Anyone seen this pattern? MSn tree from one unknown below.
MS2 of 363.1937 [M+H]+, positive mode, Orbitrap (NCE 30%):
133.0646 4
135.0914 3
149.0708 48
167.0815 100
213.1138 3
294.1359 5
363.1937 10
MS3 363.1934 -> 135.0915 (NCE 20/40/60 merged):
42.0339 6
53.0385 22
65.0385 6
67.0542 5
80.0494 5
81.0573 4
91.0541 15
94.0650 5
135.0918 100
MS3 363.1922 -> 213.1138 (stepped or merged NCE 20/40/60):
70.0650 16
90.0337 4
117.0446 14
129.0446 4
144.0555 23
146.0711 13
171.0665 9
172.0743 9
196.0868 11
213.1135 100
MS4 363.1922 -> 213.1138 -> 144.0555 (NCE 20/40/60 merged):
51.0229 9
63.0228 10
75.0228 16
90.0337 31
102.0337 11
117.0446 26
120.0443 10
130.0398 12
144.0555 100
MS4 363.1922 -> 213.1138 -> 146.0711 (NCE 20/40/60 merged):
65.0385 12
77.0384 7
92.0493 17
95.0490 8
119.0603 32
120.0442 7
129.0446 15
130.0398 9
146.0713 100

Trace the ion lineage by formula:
C20H23N6O+ -(C8H10N2O)-> C12H13N4+ -(C4H7N)-> C8H6N3+
C20H23N6O+ -(C8H10N2O)-> C12H13N4+ -(C4H5N)-> C8H8N3+
Question: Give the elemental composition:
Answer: C20H22N6O
Question: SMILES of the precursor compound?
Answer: c1(C2CC2)cc(C(=O)Nc2nc3ccccc3nc2N2CCCC2)nn1C
